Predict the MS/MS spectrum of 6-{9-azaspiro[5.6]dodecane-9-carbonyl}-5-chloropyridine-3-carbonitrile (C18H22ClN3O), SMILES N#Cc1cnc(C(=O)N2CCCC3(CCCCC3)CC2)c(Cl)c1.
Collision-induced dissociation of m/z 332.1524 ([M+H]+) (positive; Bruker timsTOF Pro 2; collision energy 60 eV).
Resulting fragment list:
peaks <- data.frame(Mz = c(67.055, 79.055, 81.070, 95.086, 101.014, 109.980, 136.990, 155.001, 164.985),
  i = c(30, 32, 48, 33, 93, 166, 1000, 58, 66),
  ion = c("C5H7+", "C6H7+", "C6H9+", "C7H11+", "C6HN2+", "C5HClN+", "C6H2ClN2+", "C6H4ClN2O+", "C7H2ClN2O+"))
CCS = 181.7
